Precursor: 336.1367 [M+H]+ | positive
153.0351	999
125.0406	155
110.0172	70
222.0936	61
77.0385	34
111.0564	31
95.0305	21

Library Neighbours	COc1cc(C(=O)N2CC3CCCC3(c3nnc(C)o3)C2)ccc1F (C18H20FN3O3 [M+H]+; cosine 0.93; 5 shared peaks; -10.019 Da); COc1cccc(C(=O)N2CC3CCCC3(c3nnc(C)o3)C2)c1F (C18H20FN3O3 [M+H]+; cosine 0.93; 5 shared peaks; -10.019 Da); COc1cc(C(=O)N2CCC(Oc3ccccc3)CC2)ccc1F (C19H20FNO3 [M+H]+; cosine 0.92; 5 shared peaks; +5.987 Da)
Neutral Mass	335.1281
Candidate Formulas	C13H19F2N3O5 (+0.4 ppm), C16H18FN3O4 (+3.8 ppm), C12H23ClN5O2P (+4.9 ppm); 58 CHNOPSFCl formulas within 10 ppm
Formula	C16H18FN3O4
Fragments	222.0936 C12H13FNO2+, 153.0351 C8H6FO2+, 125.0406 C7H6FO+, 77.0385 C6H5+
Diagnostic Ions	77.0385 = phenyl
Groups	amide, methoxy, benzene ring, pyrazole, aryl fluoride
Smiles	COc1cccc(C(=O)NC2COCC2Oc2cnn(C)c2)c1F
Instrument	Bruker timsTOF Pro 2
Collision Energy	40 eV
